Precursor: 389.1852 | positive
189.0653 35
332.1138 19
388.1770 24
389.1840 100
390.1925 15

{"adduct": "[M]+", "formula": "C22H23N5O2", "smiles": "O=C(O)c1cccc(Nc2ccnc(Nc3ccc(N4CCCCC4)cc3)n2)c1", "instrument": "Orbitrap ID-X", "collision_energy": "NCE 20/60 merged"}
